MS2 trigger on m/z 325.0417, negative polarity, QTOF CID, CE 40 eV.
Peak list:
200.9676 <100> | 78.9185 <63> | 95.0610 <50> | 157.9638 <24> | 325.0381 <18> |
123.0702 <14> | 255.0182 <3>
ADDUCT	[M-H]-
NEUTRAL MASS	326.0491
DIAGNOSTIC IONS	78.9185 = bromide
FORMULA	C11H15BrN6O
GROUPS	amide; aryl bromide
SMILES	CCCC(NC(=O)c1cc(Br)cn1C)c1nnn[nH]1
